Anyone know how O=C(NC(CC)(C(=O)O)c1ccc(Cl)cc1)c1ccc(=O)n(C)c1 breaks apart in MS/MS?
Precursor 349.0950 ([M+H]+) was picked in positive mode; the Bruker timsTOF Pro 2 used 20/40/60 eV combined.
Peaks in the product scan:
**Intense, > 30 %** 349.095 [C17H18ClN2O4+] 153.066 [C7H9N2O2+]
**Moderate, 5–30 %** 303.090 [C16H16ClN2O2+] 272.048 [C15H11ClNO2+] 166.086 110.060 [C6H8NO+] 108.045 [C6H6NO+]
**Faint, ≤ 5 %** 259.027 [C13H8ClN2O2+] 244.053 141.011 [C7H6ClO+] 138.056 [C7H8NO2+] 136.040 [C7H6NO2+] 122.024 [C6H4NO2+]
